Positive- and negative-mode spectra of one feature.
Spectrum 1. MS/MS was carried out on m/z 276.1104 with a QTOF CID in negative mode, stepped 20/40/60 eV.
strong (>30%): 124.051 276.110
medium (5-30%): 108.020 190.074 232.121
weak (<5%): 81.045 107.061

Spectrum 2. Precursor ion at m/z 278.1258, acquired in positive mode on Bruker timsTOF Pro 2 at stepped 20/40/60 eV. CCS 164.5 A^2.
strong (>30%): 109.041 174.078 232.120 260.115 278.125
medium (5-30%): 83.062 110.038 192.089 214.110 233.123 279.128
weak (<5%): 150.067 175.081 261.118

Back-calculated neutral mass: 277.1177 from 276.1104 as [M-H]-; 277.1185 from 278.1258 as [M+H]+.
Formula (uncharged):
C12H15N5O3
Product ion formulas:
from the [M-H]- precursor, 232.121 C11H14N5O-, 190.074 C8H8N5O-, 124.051 C5H6N3O-, 108.020 C4H2N3O-, 81.045 C4H5N2-
Top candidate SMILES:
Cn1cc(C(=O)Nc2ccn(C(C)(C)C(=O)O)n2)cn1
